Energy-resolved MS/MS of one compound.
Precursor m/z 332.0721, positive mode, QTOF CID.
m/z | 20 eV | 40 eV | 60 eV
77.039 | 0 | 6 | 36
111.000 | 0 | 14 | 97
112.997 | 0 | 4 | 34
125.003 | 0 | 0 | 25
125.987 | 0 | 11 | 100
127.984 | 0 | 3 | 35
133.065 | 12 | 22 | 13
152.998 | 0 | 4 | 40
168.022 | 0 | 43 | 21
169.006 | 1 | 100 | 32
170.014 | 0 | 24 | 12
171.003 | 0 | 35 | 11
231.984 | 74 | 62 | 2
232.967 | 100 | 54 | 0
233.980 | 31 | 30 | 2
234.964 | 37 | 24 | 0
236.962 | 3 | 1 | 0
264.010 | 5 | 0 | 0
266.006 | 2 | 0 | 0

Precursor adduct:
[M+H]+
Major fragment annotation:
232.967 C8H6ClO4S+; 231.984 C8H7ClNO3S+; 169.006 C8H6ClO2+; 111.000 C6H4Cl+; 77.039 C6H5+
Formula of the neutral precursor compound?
C14H18ClNO4S
Structure, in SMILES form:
S(=O)(=O)(c1cc(Cl)ccc1C(=O)OC)N(C)C1CCCC1
